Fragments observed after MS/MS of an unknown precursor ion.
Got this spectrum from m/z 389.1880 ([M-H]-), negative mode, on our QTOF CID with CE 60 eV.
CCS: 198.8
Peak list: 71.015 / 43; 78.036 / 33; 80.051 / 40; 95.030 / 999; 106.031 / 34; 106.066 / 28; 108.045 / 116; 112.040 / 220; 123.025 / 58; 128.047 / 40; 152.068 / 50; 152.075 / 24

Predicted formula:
C21H27FN2O4
Structure, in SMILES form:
O=C(O)C1CCC(C(=O)N2CCC(OCc3ccc(F)cc3)CC2)N1C1CC1
